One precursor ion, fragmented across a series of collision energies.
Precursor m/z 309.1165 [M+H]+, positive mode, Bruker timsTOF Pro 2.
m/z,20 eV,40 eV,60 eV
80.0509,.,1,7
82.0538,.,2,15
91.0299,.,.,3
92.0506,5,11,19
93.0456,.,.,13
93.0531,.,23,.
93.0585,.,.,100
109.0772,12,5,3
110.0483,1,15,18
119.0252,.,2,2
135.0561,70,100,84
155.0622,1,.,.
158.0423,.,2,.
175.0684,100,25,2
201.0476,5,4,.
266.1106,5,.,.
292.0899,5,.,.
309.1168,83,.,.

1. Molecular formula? C14H14F2N4O2
2. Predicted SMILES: FC(F)COc1cccc(NC(=O)NCc2cccnc2)n1
